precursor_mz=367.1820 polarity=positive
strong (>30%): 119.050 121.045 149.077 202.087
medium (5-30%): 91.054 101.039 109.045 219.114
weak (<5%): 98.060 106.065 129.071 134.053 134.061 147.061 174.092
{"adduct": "[M+H]+", "formula": "C22H23FN2O2", "smiles": "O=C(NC1(c2ccc(F)cc2)CCC1)c1cccc(CN2CCCC2=O)c1", "name": "N-[1-(4-fluorophenyl)cyclobutyl]-3-[(2-oxopyrrolidin-1-yl)methyl]benzamide", "instrument": "Bruker timsTOF Pro 2", "collision_energy": "stepped 20/40/60 eV", "ccs": "187.1"}
